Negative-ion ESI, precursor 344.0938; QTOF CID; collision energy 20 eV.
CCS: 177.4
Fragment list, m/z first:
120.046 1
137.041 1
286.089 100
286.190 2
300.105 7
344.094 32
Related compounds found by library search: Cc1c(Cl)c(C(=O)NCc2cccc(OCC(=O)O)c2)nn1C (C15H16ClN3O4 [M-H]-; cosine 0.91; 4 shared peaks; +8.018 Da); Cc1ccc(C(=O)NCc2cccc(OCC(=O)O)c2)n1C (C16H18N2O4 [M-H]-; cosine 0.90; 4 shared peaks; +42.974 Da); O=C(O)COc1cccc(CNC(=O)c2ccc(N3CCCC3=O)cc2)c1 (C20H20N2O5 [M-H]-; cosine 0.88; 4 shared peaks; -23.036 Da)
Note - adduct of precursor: [M-H]-
State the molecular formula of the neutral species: C18H16FNO5
Assign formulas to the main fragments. 300.105 C17H15FNO3-, 286.089 C16H13FNO3-
Losses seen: CO2 (carbon dioxide) to 300.105
Q: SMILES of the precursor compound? O=C(O)COc1cccc(CNC(=O)C2Cc3cccc(F)c3O2)c1
Can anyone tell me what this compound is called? 2-(3-{[(7-fluoro-2,3-dihydro-1-benzofuran-2-yl)formamido]methyl}phenoxy)acetic acid
